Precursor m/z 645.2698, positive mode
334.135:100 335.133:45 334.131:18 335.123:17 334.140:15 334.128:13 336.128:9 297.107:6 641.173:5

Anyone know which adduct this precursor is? [2M+Na]+
Neutral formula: C13H21N5O2S
Instrument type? Bruker timsTOF Pro 2
Collision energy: 40 eV
CCS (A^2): 237.6
